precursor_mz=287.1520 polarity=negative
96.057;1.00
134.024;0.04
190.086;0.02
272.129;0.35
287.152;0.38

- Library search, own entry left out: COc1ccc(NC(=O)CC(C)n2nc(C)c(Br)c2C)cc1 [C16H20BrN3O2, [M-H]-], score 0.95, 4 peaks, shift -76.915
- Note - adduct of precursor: [M-H]-
- Empirical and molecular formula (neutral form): C15H20N4O2
- Canonical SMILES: COc1ccc(NC(=O)CC(C)n2nc(C)nc2C)cc1
- Substance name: 3-(3,5-dimethyl-1H-1,2,4-triazol-1-yl)-N-(4-methoxyphenyl)butanamide
- MS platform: Bruker timsTOF Pro 2
- Energy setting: 20 eV
- Collision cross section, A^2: 177.8
